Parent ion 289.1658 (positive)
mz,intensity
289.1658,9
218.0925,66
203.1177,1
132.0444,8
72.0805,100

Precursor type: [M+H]+
Formula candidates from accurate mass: C15H20N4O2 (-0.4 ppm), C15H28OS2 (+1.3 ppm), C10H23F3N4S (-3.6 ppm), C10H20F4N4O (+4.2 ppm); 11 CHNOPSFCl formulas within 5 ppm
So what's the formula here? C15H20N4O2
Can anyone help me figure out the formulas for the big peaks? 218.0925 C11H12N3O2+; 132.0444 C8H6NO+; 72.0805 C4H10N+
Which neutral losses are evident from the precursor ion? C4H9N (pyrrolidine) to 218.0925
Count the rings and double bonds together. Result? 8
Please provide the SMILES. O=C1NCCN1Cc1ccccc1NC(=O)N1CCCC1
Instrument: Orbitrap ID-X
CE: NCE 15
